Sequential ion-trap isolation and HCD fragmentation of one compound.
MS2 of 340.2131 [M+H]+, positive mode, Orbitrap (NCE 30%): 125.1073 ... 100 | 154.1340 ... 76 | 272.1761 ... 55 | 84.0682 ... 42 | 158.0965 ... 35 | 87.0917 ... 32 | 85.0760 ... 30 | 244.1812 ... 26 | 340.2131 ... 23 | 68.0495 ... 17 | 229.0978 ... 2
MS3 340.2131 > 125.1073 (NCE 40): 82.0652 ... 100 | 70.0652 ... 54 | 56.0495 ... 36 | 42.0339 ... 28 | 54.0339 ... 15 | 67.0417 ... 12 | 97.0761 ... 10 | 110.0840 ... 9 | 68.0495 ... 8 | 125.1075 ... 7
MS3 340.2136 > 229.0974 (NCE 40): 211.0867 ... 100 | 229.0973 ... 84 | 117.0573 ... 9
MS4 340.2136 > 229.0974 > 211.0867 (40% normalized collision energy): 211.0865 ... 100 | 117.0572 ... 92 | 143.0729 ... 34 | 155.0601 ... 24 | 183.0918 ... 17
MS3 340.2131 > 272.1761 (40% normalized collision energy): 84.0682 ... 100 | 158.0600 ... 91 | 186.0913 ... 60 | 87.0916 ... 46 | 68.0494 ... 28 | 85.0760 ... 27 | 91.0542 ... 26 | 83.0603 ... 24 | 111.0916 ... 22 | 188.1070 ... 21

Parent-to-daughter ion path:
C19H26N5O+ -(C12H13N3O)-> C7H13N2+
C19H26N5O+ -(C3H4N2)-> C16H22N3O+
Which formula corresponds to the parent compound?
C19H25N5O
Predicted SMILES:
C1(N2CCNCC2)CCN(C(=O)C(c2ccccc2)n2cccn2)C1
